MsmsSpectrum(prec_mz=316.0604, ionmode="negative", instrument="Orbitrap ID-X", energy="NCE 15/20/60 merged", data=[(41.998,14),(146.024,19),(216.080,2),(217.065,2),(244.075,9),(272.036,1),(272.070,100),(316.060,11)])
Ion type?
[M-H]-
Elemental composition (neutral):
C19H11NO4
Enter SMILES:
O=C(O)c1cc2ccccc2cc1N1C(=O)c2ccccc2C1=O
